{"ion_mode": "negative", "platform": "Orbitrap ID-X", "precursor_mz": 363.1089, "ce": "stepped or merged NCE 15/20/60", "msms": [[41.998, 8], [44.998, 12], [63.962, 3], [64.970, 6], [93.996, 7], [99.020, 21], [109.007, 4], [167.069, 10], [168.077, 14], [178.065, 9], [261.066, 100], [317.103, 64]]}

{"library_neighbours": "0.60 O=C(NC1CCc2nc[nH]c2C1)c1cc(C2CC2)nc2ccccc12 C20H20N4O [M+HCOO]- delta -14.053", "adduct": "[M+HCOO]-", "candidate_formulas": "C10H18N6O4S (-1.0 ppm), C15H20F2O3S (+1.8 ppm), C11H19F4N2O2P (-4.2 ppm); 30 CHNOPSFCl formulas within 5 ppm", "formula": "C10H18N6O4S", "fragments": "317.103 C10H17N6O4S-, 178.065 C5H12N3O2S-, 168.077 C7H10N3O2-, 109.007 CH5N2O2S-, 93.996 CH4NO2S-, 64.970 HO2S-, 63.962 O2S-, 41.998 CNO-", "groups": "amide; sulfonamide; piperazine", "smiles": "CNS(=O)(=O)N1CCN(C(=O)Cn2ncn(C)c2=O)CC1"}
